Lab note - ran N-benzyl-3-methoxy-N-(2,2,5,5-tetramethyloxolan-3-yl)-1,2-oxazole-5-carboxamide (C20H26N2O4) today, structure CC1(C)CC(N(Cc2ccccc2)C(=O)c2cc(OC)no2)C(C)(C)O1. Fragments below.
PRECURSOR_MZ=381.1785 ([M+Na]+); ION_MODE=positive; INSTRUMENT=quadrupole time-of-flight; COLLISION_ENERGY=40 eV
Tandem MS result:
| m/z | rel. int. |
|---|---|
| 86.098 | 8 |
| 93.070 | 47 |
| 138.093 | 100 |
| 149.059 | 3 |
| 165.069 | 6 |
| 168.104 | 12 |
| 196.108 | 3 |
CCS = 195.4
